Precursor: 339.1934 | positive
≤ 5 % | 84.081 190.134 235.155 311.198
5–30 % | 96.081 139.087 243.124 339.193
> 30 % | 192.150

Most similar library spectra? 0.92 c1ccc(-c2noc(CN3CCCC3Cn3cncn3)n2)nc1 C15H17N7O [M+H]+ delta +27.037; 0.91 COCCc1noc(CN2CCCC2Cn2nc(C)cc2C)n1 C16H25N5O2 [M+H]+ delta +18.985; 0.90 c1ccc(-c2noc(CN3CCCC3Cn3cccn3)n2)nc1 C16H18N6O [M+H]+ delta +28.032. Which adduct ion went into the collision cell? [M+H]+. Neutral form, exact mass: 338.1855. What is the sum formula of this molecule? C18H22N6O. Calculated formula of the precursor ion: C18H23N6O+. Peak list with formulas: 243.124 C13H15N4O+, 192.150 C11H18N3+, 96.081 C6H10N+. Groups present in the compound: tertiary amine, pyridine, pyrrolidine, pyrazole. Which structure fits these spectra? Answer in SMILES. o1nc(-c2ccccn2)nc1CN1CCCC1Cn1nc(C)cc1C. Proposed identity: 2-[5-({2-[(3,5-dimethyl-1H-pyrazol-1-yl)methyl]pyrrolidin-1-yl}methyl)-1,2,4-oxadiazol-3-yl]pyridine. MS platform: Bruker timsTOF Pro 2. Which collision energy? 20 eV. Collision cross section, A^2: 174.7.
